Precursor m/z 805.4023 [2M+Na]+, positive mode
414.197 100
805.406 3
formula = C21H27F2N3O2
instrument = Bruker timsTOF Pro 2
collision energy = 20 eV
ccs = 289.6
